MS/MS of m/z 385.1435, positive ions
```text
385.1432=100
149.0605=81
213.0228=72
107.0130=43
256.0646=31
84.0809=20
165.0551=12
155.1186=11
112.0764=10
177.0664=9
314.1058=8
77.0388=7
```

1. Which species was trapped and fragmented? [M+H]+
2. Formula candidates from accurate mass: C17H24N2O6S (+1.9 ppm), C12H25ClF4N4OS (-3.0 ppm), C13H15F3N10O (-5.2 ppm), C15H19ClF2N8 (-7.0 ppm), C14H25ClF4O5 (+9.3 ppm); 127 CHNOPSFCl formulas within 10 ppm
3. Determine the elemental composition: C17H24N2O6S
4. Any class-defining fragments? 77.0388 = phenyl
5. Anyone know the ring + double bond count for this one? 7
6. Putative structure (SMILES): CN(CC(=O)N1CCCC1CO)S(=O)(=O)c1ccc2c(c1)OCCCO2
7. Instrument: Bruker timsTOF Pro 2
8. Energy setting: 20/40/60 eV combined
9. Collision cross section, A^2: 190.5
